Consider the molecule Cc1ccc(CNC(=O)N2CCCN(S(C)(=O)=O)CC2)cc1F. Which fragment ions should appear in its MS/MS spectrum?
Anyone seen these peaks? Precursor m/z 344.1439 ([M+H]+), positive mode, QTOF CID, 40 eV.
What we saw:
strong (>30%): 101.108 123.061 179.085
medium (5-30%): 99.092 126.079 136.044 151.054
Collision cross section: 173.6
